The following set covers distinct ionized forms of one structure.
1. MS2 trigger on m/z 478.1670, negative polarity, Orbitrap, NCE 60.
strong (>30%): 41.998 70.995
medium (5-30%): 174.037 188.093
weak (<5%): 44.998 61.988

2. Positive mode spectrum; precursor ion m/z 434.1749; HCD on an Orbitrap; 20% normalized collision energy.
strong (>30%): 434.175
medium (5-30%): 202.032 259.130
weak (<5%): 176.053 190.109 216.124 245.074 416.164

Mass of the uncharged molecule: 433.1688 from 478.1670 as [M+HCOO]-; 433.1676 from 434.1749 as [M+H]+.
- Deduce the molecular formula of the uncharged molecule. C22H23N7OS
- Which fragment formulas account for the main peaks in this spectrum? from the [M+H]+ precursor, 259.130 C12H15N6O+, 245.074 C13H13N2OS+, 202.032 C11H8NOS+, 190.109 C9H12N5+
- SMILES: Cc1cc(C)n(-c2cc(NCCNC(=O)c3sc(-c4ccccc4)nc3C)ncn2)n1
